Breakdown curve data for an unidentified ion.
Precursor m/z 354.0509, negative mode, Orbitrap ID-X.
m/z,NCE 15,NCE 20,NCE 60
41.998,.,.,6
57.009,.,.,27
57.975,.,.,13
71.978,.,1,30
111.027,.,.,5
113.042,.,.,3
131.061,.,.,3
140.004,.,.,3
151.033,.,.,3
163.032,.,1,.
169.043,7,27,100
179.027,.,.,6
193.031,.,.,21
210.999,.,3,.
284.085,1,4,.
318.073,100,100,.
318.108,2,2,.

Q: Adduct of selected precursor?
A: [M+Cl]-
Q: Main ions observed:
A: 318.073 C15H16N3OS2-, 71.978 CN2S-, 57.975 CNS-, 57.009 CHN2O-
Q: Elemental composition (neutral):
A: C15H17N3OS2
Q: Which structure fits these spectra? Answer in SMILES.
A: CCc1cc(C(=O)NNC(=S)NCc2ccccc2)cs1
